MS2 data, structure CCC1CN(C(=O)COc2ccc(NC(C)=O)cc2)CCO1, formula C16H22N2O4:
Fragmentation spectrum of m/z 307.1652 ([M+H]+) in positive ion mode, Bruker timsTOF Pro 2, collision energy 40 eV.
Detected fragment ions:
Major [> 30 %]: 109.0527; 122.0606; 86.0605; 128.0714; 94.0656; 108.0448; 116.1077 | Moderate [5–30 %]: 100.0761; 114.0921; 128.1075; 164.0710; 84.0809; 99.0685; 98.0966; 151.0624; 72.0450; 112.0758; 77.0387; 150.0554; 72.0813
CCS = 181.6
